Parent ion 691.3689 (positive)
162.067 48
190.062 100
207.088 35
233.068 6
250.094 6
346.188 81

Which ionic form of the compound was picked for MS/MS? [2M+H]+. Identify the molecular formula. C17H23N5O3. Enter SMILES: Cc1nn(CC(=O)NC(=O)NC2CCCCC2C)c(=O)c(C#N)c1C. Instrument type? Bruker timsTOF Pro 2. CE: stepped 20/40/60 eV. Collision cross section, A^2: 260.0.
